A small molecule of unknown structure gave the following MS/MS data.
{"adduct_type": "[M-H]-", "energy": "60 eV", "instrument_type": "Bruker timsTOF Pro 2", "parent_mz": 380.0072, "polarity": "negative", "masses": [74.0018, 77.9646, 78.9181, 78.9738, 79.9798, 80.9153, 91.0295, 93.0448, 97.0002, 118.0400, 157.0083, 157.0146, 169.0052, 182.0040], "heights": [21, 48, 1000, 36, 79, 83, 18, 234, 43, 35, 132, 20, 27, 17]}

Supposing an [M-H]- ion, M works out to 380.0072 + 1.0073 = 381.0145 Da.
Allowing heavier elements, C15H16BrN3O2S fits at -0.5 ppm (RDBE 9).
Annotated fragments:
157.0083 C5H5N2O2S-, loss of C10H10BrN
93.0448 C5H5N2-, loss of C10H10BrNO2S
79.9798 H2NO2S-, loss of C15H13BrN2
78.9181 Br-, loss of C15H15N3O2S; bromide
77.9646 NO2S-, loss of C15H15BrN2
Each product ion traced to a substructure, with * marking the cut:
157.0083 *c1ncccc1S(N)(=O)=O
93.0448 *Nc1ncccc1*
79.9798 *S(N)(=O)=O
77.9646 *S(N)(=O)=O
Here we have 2-({[1-(2-bromophenyl)cyclopropyl]methyl}amino)pyridine-3-sulfonamide, C15H16BrN3O2S, whose SMILES is NS(=O)(=O)c1cccnc1NCC1(c2ccccc2Br)CC1.
